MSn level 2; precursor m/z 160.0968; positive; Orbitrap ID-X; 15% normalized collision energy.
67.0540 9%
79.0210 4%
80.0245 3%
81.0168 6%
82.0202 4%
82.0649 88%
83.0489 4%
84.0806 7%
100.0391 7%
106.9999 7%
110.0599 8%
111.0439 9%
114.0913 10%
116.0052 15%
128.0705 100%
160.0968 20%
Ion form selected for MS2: [M+H]+. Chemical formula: C7H13NO3. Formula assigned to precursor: C7H14NO3+. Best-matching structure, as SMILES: COC1(C(N)C(=O)O)CCC1.
